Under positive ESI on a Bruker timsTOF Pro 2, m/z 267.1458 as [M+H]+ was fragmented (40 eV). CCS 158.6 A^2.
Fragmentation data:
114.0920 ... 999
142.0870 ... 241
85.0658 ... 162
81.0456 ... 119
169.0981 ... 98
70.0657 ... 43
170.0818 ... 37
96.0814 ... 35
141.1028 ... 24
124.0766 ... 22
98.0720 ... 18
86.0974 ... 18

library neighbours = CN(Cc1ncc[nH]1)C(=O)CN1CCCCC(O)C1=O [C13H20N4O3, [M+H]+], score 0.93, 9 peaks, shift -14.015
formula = C12H18N4O3
smiles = [nH]1ccnc1CNC(=O)CN1CCCCC(O)C1=O
